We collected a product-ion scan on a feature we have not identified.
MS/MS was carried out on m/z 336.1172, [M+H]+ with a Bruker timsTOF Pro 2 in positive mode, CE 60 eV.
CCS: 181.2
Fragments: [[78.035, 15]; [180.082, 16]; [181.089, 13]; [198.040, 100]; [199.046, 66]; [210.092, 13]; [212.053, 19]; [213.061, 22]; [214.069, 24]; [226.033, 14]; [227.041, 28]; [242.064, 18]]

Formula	C19H17N3OS
Smiles	Cc1ccc(Sc2ncccc2C(=O)Nc2ccccn2)cc1C
